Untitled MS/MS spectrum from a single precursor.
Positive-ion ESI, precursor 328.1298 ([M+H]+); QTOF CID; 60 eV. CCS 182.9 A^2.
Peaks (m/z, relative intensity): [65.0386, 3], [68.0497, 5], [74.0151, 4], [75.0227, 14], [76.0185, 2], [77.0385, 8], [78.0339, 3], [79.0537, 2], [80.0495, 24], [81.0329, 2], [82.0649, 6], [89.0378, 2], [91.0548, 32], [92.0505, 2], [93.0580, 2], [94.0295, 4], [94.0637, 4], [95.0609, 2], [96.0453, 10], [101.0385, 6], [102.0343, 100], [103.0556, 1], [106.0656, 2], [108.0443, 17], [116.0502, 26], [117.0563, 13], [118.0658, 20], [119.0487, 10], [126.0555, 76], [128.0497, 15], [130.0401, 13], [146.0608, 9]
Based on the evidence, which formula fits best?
C17H17N3O4
Molecular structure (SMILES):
CC(Oc1ccc(C#N)cc1)C(=O)N1CC(c2cc(CO)on2)C1
Compound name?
4-[(1-{3-[5-(hydroxymethyl)-1,2-oxazol-3-yl]azetidin-1-yl}-1-oxopropan-2-yl)oxy]benzonitrile
